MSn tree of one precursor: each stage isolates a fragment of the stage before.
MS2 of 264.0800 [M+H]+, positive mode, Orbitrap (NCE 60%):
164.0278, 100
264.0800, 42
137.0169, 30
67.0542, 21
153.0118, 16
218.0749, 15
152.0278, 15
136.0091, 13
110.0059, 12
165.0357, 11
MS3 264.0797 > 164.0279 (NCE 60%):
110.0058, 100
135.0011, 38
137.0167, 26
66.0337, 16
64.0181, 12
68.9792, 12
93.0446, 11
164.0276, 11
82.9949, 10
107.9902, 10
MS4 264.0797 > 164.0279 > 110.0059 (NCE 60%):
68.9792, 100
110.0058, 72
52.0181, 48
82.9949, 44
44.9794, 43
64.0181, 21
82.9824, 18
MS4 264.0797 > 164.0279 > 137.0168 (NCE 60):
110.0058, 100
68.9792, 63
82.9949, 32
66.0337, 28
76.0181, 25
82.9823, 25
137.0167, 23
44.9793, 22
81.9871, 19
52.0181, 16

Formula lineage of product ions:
C12H14N3O2S+ -(C5H8O2)-> C7H6N3S+ -(C2H2N2)-> C5H4NS+
C12H14N3O2S+ -(C5H8O2)-> C7H6N3S+ -(CHN)-> C6H5N2S+
{"formula": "C12H13N3O2S", "smiles": "O=C(O)C1CCCN(c2ncnc3sccc23)C1"}
